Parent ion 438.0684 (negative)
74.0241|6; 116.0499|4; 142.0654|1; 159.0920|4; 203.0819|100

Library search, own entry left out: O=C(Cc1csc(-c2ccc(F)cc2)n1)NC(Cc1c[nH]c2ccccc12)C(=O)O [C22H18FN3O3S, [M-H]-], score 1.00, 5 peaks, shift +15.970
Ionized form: [M-H]-
What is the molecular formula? C22H18ClN3O3S
Elemental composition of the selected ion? C22H17ClN3O3S-
Formula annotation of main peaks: 203.0819 C11H11N2O2-; 159.0920 C10H11N2-; 116.0499 C8H6N-; 74.0241 C2H4NO2-
Which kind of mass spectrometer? Orbitrap ID-X
Collision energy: 30% (normalized)
